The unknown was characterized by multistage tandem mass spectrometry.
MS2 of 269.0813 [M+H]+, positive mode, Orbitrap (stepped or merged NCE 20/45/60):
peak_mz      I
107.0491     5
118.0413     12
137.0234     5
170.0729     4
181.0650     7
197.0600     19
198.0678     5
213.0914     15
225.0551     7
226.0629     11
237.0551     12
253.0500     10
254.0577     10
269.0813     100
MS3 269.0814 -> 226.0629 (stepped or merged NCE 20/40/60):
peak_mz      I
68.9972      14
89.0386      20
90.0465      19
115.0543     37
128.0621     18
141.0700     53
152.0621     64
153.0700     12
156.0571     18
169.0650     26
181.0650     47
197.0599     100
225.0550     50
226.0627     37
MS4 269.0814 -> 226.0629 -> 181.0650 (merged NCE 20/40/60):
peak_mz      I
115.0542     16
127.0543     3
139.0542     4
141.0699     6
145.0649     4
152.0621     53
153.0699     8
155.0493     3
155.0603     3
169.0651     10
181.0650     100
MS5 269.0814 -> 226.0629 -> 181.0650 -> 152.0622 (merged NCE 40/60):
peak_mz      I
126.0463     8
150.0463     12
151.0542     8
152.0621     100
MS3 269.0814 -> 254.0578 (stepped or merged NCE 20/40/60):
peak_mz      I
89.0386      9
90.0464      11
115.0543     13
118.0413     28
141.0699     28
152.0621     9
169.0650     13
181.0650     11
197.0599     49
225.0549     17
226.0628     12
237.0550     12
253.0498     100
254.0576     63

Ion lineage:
C16H13O4+ -(C2H3O)-> C14H10O3+ -(CHO2)-> C13H9O+ -(CHO)-> C12H8+
C16H13O4+ -(CH3)-> C15H10O4+
FORMULA	C16H12O4
NAME	formononetin
SMILES	COc1ccc(-c2coc3cc(O)ccc3c2=O)cc1
